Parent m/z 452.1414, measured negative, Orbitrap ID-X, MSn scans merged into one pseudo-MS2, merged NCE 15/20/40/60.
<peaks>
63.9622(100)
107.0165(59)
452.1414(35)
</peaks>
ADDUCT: [M+Cl]-
CANDIDATE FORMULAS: C21H27N3O4S (-0.5 ppm), C14H27N9O2S2 (-2.2 ppm), C23H29Cl2N3 (-4.4 ppm); 68 CHNOPSFCl formulas within 5 ppm
FORMULA: C21H27N3O4S
SMILES: CCCS(=O)(=O)N1CCCc2cc(NC(=O)Nc3ccccc3OCC)ccc21
